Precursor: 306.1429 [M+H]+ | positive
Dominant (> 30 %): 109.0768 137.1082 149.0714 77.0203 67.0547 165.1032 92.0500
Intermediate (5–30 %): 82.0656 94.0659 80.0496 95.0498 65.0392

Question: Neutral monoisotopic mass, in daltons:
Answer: 305.1351
Question: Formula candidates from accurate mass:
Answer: C13H18F3N3O2 (+1.7 ppm), C10H20ClN7O2 (-3.5 ppm), C8H19ClF3N7 (+4.5 ppm), C8H21F2N5O3S (+7.6 ppm); 25 CHNOPSFCl formulas within 10 ppm
Question: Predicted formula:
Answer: C13H18F3N3O2
Question: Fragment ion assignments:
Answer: 149.0714 C8H9N2O+, 77.0203 C3H3F2+
Question: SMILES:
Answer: CCc1n[nH]c(=O)c(CNC(=O)C(C)C(F)(F)F)c1CC
Question: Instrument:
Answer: Bruker timsTOF Pro 2
Question: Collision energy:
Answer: 60 eV
Question: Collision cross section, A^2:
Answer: 163.4
